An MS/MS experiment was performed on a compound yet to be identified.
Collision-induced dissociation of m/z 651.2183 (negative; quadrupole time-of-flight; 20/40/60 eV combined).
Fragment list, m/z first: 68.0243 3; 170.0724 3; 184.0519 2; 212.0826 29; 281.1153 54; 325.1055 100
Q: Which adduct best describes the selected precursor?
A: [2M-H]-
Q: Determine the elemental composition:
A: C15H14N6O3
Q: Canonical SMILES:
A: O=C(CCn1cncn1)Nc1cccc(-n2ccc(C(=O)O)n2)c1
